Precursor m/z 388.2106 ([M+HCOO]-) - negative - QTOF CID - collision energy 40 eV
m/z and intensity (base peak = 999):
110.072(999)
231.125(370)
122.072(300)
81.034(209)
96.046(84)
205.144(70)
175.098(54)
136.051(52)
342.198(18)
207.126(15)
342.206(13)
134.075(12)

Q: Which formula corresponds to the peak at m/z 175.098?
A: C9H11N4-
Q: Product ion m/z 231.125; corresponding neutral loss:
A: C6H11N3O2
Q: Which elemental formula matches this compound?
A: C17H25N7O
Q: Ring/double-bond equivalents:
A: 9
Q: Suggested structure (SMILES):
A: CCn1cc(NC(=O)NC2CCN(c3cc(C)nc(C)n3)CC2)cn1
